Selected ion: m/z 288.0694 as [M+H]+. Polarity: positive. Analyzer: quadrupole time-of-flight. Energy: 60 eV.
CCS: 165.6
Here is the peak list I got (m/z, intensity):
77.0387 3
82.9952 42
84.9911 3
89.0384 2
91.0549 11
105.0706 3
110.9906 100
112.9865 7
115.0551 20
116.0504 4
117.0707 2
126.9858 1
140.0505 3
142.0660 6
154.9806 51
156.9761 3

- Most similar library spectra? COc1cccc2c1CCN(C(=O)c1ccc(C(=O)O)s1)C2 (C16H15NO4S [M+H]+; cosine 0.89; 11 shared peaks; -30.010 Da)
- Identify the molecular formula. C15H13NO3S
- Give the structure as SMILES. O=C(O)c1ccc(C(=O)N2CCc3ccccc3C2)s1
- Can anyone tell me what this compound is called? 5-(1,2,3,4-tetrahydroisoquinoline-2-carbonyl)thiophene-2-carboxylic acid
